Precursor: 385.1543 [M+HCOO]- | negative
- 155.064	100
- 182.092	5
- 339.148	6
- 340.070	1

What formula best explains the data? C15H24N4O3S
Fragment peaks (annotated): 339.148 C15H23N4O3S-; 182.092 C8H12N3O2-; 155.064 C7H11N2S-
What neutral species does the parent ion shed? CH2O2 (formic acid from the adduct) to 339.148
Connectivity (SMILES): CCc1nc(C(C)NC(=O)NC2CCN(C(=O)OC)CC2)cs1
Compound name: methyl 4-({[1-(2-ethyl-1,3-thiazol-4-yl)ethyl]carbamoyl}amino)piperidine-1-carboxylate
Instrument: Bruker timsTOF Pro 2
CE: 40 eV
CCS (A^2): 201.9
